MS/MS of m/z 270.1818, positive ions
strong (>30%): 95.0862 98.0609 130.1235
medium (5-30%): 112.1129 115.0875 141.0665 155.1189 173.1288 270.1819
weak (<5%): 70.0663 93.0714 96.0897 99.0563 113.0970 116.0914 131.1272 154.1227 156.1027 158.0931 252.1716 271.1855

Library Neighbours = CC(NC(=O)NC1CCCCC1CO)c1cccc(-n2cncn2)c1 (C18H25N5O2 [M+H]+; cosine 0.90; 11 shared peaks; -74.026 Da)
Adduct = [M+H]+
Candidate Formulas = C10H24FN3O4 (-2.1 ppm), C13H23N3O3 (+2.2 ppm), C8H24ClN7O (+5.3 ppm), C11H20FN7 (-7.1 ppm), C13H26ClF2N (+8.7 ppm); 8 CHNOPSFCl formulas within 10 ppm
Formula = C13H23N3O3
Smiles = CN1CC(NC(=O)NCC2CCC(C)(C)O2)CC1=O
Name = 1-[(5,5-dimethyloxolan-2-yl)methyl]-3-[(3S)-1-methyl-5-oxopyrrolidin-3-yl]urea
Instrument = Bruker timsTOF Pro 2
Collision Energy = stepped 20/40/60 eV
Ccs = 167.2
